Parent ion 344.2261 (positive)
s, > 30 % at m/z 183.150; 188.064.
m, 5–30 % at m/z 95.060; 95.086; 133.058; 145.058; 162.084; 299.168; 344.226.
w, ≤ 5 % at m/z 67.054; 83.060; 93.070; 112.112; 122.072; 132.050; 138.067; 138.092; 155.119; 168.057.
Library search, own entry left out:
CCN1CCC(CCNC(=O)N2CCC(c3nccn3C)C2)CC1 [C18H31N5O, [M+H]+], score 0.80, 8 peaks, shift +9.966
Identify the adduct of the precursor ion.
[M+H]+
From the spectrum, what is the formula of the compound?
C16H27F2N5O
What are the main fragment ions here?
188.064 C7H8F2N3O+; 183.150 C10H19N2O+; 162.084 C6H10F2N3+; 145.058 C6H7F2N2+; 95.060 C5H7N2+
Single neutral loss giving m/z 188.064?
C9H20N2
Report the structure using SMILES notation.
CN(C)C1(CNC(=O)NCCc2nccn2C(F)F)CCCCC1
MS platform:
Bruker timsTOF Pro 2
Collision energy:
stepped 20/40/60 eV
CCS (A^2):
179.3
